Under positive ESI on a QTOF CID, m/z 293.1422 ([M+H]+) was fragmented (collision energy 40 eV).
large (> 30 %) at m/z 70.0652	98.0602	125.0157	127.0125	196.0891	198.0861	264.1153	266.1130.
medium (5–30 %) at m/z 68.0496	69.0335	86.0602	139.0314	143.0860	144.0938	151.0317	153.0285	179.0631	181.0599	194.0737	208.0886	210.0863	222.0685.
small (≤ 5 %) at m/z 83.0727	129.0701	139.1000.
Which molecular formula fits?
C16H21ClN2O
Unsaturation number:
7
Which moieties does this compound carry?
amide, secondary amine, benzene ring, pyrrolidine, aryl chloride
Assigned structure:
O=C(C1CCNC1)N1CCCC1Cc1ccccc1Cl
